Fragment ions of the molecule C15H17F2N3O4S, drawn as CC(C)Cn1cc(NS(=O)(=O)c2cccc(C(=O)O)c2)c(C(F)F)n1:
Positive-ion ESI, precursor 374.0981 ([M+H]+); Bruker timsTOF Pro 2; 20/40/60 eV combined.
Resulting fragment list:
113.0392 115
121.0279 136
168.9954 115
170.0011 71
170.0721 446
196.0510 114
226.1341 140
252.1149 90
270.1237 61
290.1304 108
354.0923 999
374.0991 107
